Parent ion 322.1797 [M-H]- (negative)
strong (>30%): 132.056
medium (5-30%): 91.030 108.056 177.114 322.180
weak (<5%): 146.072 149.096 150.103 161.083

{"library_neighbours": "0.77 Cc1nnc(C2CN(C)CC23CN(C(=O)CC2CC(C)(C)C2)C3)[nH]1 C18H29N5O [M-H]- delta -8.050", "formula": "C17H21N7", "fragments": "177.114 C9H13N4-; 132.056 C7H6N3-; 108.056 C5H6N3-", "smiles": "C1(c2n[nH]c(C)n2)CN(C)CC12CN(c1ccc(C#N)c(C)n1)C2", "name": "2-methyl-6-[6-methyl-8-(5-methyl-4H-1,2,4-triazol-3-yl)-2,6-diazaspiro[3.4]octan-2-yl]pyridine-3-carbonitrile", "instrument": "Orbitrap ID-X", "collision_energy": "NCE 45%"}
